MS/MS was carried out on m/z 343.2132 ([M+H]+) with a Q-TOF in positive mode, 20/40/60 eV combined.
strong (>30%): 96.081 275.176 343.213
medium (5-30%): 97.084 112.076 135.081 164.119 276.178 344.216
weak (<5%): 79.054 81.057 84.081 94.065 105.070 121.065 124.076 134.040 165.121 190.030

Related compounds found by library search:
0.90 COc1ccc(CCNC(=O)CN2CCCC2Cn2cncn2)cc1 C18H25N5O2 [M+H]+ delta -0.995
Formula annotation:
C19H26N4O2
Annotate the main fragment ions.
275.176 C16H23N2O2+, 164.119 C9H14N3+, 135.081 C9H11O+, 112.076 C6H10NO+, 96.081 C6H10N+
Propose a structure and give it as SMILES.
COc1ccc(CCNC(=O)CN2CCCC2Cn2cccn2)cc1
What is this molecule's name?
N-[2-(4-methoxyphenyl)ethyl]-2-{2-[(1H-pyrazol-1-yl)methyl]pyrrolidin-1-yl}acetamide
